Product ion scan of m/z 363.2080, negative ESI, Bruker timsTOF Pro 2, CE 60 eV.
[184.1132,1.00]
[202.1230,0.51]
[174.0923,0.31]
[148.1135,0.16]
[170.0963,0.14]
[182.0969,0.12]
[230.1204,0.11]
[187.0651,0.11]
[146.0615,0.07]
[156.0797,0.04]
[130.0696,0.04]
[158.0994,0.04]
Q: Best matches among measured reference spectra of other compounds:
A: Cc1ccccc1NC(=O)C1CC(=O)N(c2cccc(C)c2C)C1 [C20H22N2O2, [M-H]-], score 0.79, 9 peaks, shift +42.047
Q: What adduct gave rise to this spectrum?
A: [M-H]-
Q: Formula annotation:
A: C23H28N2O2
Q: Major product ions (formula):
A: 202.1230 C13H16NO-, 184.1132 C13H14N-, 174.0923 C11H12NO-
Q: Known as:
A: 1-(2,3-dimethylphenyl)-N-[2-methyl-6-(propan-2-yl)phenyl]-5-oxopyrrolidine-3-carboxamide
Q: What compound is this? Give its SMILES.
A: Cc1cccc(N2CC(C(=O)Nc3c(C)cccc3C(C)C)CC2=O)c1C
